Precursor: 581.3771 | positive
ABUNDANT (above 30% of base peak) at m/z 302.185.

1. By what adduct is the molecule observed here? [2M+Na]+
2. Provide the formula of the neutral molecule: C15H25N3O2
3. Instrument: Bruker timsTOF Pro 2
4. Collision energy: stepped 20/40/60 eV
5. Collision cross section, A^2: 245.8
